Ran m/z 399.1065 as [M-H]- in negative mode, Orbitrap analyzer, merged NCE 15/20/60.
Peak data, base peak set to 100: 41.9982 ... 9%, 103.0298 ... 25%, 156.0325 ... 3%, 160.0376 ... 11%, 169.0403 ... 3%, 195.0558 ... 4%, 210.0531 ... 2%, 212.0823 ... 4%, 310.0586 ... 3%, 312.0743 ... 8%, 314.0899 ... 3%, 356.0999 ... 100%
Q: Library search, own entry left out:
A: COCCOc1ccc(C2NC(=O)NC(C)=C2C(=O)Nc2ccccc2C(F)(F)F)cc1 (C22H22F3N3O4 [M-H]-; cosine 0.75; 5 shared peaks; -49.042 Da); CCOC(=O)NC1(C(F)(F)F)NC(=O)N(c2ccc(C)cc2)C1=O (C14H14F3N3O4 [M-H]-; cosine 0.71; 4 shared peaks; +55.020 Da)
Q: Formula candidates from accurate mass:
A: C12H19F3N6O4S (-0.7 ppm), C20H15F3N4O2 (-2.3 ppm), C15H21N4O7P (-2.5 ppm), C20H21ClN4OS (+3.3 ppm), C15H26FO7PS (+4.2 ppm); 96 CHNOPSFCl formulas within 5 ppm
Q: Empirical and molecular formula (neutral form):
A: C20H15F3N4O2
Q: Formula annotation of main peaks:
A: 356.0999 C19H13F3N3O-, 312.0743 C17H9F3N3-, 160.0376 C7H5F3N-, 103.0298 C6H3N2-, 41.9982 CNO-
Q: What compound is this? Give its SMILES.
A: C1(C(C)=O)=C(C)N(c2cccc(C(F)(F)F)c2)C(=O)NC1c1ccc(C#N)nc1
